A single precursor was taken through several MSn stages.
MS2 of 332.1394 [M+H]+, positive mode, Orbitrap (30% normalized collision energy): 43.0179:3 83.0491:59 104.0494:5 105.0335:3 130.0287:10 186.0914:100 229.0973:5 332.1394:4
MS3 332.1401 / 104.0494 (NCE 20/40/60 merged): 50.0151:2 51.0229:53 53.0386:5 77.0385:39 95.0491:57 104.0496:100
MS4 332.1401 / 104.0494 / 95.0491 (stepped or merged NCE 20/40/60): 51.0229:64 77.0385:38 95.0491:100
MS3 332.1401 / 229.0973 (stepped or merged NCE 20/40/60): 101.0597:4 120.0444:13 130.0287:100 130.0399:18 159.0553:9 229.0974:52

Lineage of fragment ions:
C20H18N3O2+, minus C13H12N2O2 gives C7H6N+
C20H18N3O2+, minus C7H5N gives C13H13N2O2+
Write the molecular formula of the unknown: C20H17N3O2. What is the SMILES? Cc1oc(-c2ccccc2)nc1CCNC(=O)c1cccc(C#N)c1.
